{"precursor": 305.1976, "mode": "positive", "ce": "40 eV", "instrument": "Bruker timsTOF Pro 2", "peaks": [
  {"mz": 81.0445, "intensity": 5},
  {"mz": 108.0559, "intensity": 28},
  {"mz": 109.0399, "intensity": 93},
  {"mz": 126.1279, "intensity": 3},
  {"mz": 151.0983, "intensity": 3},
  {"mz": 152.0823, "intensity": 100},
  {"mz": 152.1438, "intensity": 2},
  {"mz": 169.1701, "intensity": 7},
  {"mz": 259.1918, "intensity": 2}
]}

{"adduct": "[M+H]+", "neutral_mass": "304.1899", "precursor_ion": "C16H25N4O2+", "fragments": "169.1701 C10H21N2+, 152.0823 C7H10N3O+, 109.0399 C5H5N2O+, 108.0559 C5H6N3+, 81.0445 C4H5N2+", "formula": "C16H24N4O2", "rdbe": "7", "groups": "amide, lactam, piperazine, imidazole", "smiles": "Cc1nc(C(=O)N2CCNC(=O)C2CC2CCCCC2)c[nH]1", "name": "3-(cyclohexylmethyl)-4-(2-methyl-1H-imidazole-4-carbonyl)piperazin-2-one"}
